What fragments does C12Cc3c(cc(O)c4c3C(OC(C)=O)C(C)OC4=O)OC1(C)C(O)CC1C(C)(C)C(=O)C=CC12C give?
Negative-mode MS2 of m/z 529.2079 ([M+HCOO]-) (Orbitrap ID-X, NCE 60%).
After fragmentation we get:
strong (>30%): 423.1791 203.0341 204.0418 159.0447
medium (5-30%): 191.0343 215.0342 190.0265 337.1066
